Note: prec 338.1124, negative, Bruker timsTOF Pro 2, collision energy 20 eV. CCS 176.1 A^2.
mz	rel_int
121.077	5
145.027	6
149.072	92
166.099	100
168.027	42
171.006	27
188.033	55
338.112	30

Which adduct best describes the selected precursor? [M-H]-
Formula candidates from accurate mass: C16H16F3N3O2 (+0.6 ppm), C11H22FN5O2S2 (-0.6 ppm), C9H16F3N9S (-1.4 ppm); 64 CHNOPSFCl formulas within 10 ppm
Top-ranked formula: C16H16F3N3O2
Molecular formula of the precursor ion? C16H15F3N3O2-
In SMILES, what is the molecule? Fc1cc(F)c(F)cc1CC(=O)NC1(c2nc(C)c[nH]2)CCOC1
